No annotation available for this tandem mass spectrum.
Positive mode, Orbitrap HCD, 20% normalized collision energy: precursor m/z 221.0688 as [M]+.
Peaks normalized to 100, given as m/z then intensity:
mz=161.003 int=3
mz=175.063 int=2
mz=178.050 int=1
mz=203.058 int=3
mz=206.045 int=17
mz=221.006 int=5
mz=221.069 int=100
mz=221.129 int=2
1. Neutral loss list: CH3 (a methyl radical) to 206.045; H2O (water) to 203.058
2. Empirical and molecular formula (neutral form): C11H11NO4
3. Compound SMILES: c1c(OC)c(OC)cc2cc(C(=O)O)[nH]c12
